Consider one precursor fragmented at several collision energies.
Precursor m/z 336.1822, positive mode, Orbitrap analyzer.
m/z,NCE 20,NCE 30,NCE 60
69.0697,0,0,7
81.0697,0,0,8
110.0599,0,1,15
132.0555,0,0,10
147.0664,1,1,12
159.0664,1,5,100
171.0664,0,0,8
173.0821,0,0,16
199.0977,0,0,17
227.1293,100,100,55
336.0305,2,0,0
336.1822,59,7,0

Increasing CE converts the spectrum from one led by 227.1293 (C13H15N4+) to one led by 159.0664 (C8H7N4+).
{"adduct": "[M+H]+", "fragments": "227.1293 C13H15N4+, 199.0977 C11H11N4+, 173.0821 C9H9N4+, 159.0664 C8H7N4+, 147.0664 C7H7N4+, 132.0555 C7H6N3+, 110.0599 C6H8NO+", "formula": "C19H21N5O", "smiles": "N1(c2ncnc3ncccc23)CCC(COc2ccnc(C)c2)CC1"}
